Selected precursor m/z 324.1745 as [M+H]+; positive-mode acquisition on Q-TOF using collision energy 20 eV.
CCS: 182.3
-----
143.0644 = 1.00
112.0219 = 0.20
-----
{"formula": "C16H25N3O2S", "fragments": "143.0644 C6H11N2S+, 112.0219 C5H6NS+", "smiles": "CCOC1CC(NC(=O)N(C)Cc2csc(C)n2)C12CCC2"}
